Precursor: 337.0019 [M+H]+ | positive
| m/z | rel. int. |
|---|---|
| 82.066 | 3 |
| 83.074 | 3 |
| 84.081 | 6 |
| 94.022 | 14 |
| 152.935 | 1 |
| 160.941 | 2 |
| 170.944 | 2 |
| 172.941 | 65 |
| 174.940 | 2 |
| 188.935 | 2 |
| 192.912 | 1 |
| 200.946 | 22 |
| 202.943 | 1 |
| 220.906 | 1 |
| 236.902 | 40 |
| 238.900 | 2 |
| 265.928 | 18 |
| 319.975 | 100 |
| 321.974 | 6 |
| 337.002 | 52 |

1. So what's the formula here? C11H14BrFN2O2S
2. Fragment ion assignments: 319.975 C11H12BrFNO2S+; 265.928 C7H6BrFNO2S+; 236.902 C6H3BrFO2S+; 172.941 C6H3BrF+; 94.022 C6H3F+; 84.081 C5H10N+; 83.074 C5H9N+
3. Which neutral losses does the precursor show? H3N (ammonia) to 319.975
4. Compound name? 1-[1-(5-bromo-2-fluorobenzenesulfonyl)pyrrolidin-2-yl]methanamine
5. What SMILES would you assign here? NCC1CCCN1S(=O)(=O)c1cc(Br)ccc1F
6. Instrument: Bruker timsTOF Pro 2
7. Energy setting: stepped 20/40/60 eV
8. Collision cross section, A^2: 166.6
